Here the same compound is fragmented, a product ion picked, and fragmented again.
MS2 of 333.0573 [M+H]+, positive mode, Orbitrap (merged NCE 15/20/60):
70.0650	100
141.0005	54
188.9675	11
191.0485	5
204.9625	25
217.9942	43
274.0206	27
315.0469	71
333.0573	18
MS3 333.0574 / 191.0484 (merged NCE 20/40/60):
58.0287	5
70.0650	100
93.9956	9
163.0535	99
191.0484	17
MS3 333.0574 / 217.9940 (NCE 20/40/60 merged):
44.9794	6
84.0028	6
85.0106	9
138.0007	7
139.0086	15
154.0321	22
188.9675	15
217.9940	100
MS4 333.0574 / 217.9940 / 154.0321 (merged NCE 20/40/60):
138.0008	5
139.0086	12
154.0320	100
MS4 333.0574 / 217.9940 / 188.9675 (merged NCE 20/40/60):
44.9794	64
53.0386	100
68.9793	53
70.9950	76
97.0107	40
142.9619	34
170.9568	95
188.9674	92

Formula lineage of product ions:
C12H17N2O5S2+, minus C6H6O2S gives C6H11N2O3S+
C12H17N2O5S2+, minus C5H9NO2 gives C7H8NO3S2+, minus CH3N gives C6H5O3S2+
Chemical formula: C12H16N2O5S2. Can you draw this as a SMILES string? CNC(=O)C1CCCN1S(=O)(=O)c1c(C)csc1C(=O)O.
